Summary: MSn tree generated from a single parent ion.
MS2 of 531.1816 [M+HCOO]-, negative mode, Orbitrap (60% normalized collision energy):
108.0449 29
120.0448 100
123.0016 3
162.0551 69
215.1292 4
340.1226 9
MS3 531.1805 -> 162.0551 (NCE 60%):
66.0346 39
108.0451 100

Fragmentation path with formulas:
C27H27N6O4S- -(C18H19N5O2S)-> C9H8NO2-
- Based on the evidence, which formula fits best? C26H26N6O2S
- Which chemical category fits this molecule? Diazinanes / Piperazines
- Resolved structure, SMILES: C=CC(=O)Nc1cccc(Oc2nc(Nc3ccc(N4CCN(C)CC4)cc3)nc3ccsc23)c1
- Name: Olmutinib
